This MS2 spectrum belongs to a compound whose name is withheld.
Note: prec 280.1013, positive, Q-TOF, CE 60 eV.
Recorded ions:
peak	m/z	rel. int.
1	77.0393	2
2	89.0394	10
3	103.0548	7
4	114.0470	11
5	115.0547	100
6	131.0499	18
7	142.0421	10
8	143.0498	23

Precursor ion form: [M+H]+
Provide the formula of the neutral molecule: C14H17NO3S
Molecular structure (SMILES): CCOc1ccc2cc(S(=O)(=O)N(C)C)ccc2c1
Name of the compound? 6-ethoxy-N,N-dimethylnaphthalene-2-sulfonamide
